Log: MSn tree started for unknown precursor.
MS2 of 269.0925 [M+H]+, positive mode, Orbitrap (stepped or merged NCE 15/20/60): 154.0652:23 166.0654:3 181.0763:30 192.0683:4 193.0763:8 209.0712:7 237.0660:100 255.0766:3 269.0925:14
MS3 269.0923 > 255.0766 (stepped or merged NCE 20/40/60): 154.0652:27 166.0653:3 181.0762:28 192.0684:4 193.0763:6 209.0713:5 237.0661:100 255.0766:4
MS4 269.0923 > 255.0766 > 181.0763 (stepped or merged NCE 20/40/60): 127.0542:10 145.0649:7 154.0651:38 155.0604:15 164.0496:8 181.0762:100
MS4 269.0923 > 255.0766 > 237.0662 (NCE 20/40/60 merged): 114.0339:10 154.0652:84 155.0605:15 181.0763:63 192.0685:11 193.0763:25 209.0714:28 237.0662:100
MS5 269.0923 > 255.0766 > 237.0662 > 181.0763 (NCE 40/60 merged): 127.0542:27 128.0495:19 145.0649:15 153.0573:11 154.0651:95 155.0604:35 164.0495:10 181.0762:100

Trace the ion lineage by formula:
C15H13N2O3+ -(CH2)-> C14H11N2O3+ -(C2H2O3)-> C12H9N2+
C15H13N2O3+ -(CH2)-> C14H11N2O3+ -(H2O)-> C14H9N2O2+ -(C2O2)-> C12H9N2+
- Neutral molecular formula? C15H12N2O3
- Based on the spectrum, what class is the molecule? Isoquinolines and derivatives / Isoquinolones and derivatives
- What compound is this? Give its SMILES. COC(=O)c1[nH]c(=O)c2ccccc2c1-c1ccc[nH]1
